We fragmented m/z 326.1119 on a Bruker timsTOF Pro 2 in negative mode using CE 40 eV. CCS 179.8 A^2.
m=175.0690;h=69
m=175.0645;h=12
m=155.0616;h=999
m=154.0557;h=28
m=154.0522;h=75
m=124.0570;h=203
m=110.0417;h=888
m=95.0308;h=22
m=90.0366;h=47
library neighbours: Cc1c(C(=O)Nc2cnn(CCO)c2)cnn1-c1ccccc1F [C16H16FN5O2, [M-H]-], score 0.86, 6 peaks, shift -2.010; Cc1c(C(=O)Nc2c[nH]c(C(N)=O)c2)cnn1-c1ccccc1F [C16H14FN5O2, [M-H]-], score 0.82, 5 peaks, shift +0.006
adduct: [M-H]-
neutral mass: 327.1183
formula: C18H15F2N3O
fragments: 155.0616 C10H7N2-, 154.0522 C10H6N2-, 124.0570 C7H7FN-, 110.0417 C6H5FN-
smiles: Cc1c(F)cccc1NC(=O)c1cnn(-c2ccccc2F)c1C
